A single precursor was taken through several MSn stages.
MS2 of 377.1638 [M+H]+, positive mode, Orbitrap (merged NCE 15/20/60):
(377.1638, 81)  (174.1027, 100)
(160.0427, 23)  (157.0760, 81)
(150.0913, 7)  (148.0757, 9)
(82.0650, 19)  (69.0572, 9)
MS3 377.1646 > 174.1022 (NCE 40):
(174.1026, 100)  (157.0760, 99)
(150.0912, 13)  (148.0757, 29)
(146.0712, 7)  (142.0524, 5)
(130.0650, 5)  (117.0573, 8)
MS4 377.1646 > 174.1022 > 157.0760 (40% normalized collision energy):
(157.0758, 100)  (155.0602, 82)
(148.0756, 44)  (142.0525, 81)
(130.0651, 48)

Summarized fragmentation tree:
C18H25N4O3S+ -(C8H13NO3S)-> C10H12N3+ -(H3N)-> C10H9N2+
- Give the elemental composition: C18H24N4O3S
- Identify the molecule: 1-{5-[(1-methanesulfonylpiperidin-4-yl)methyl]-1,2,4-oxadiazol-3-yl}-5,6,7,8-tetrahydroisoquinoline
- Enter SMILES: CS(=O)(=O)N1CCC(Cc2nc(-c3nccc4c3CCCC4)no2)CC1
